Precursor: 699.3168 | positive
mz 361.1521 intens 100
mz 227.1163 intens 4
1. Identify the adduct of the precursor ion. [2M+Na]+
2. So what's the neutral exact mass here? 338.1630
3. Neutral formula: C20H22N2O3
4. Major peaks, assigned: 361.1521 C20H22N2NaO3+; 227.1163 C12H16N2NaO+
5. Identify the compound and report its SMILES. O=C(Cc1ccccc1O)NCc1ccccc1CN1CCCC1=O
6. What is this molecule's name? 2-(2-hydroxyphenyl)-N-({2-[(2-oxopyrrolidin-1-yl)methyl]phenyl}methyl)acetamide
7. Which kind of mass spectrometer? Bruker timsTOF Pro 2
8. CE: 40 eV
9. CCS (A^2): 260.1
